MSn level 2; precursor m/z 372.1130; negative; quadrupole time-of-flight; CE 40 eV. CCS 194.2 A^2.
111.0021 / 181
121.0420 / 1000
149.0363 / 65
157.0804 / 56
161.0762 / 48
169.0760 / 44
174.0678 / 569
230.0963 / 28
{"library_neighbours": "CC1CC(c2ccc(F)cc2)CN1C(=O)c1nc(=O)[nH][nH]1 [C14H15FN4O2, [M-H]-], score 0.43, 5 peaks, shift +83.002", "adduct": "[M-H]-", "candidate_formulas": "C19H20ClN3O3 (+2.6 ppm), C11H25Cl2N7OS (-4.2 ppm), C14H26ClFNO5P (-4.9 ppm); 103 CHNOPSFCl formulas within 10 ppm", "formula": "C19H20ClN3O3", "fragments": "174.0678 C9H8N3O-, 111.0021 C6H4Cl-", "name": "4-chloro-2-methoxy-N-[1-(pyridine-4-carbonyl)piperidin-4-yl]benzamide", "smiles": "COc1cc(Cl)ccc1C(=O)NC1CCN(C(=O)c2ccncc2)CC1"}
